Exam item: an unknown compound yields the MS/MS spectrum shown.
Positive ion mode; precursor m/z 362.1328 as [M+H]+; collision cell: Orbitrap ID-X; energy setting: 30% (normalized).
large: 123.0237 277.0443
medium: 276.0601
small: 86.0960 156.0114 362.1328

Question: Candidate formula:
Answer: C18H20FN3O2S
Question: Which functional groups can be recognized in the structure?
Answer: amide; benzene ring; thiazole; aryl fluoride
Question: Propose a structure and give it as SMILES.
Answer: c1cc(C(=O)Nc2nc(CCC(=O)NC3CCCC3)cs2)ccc1F
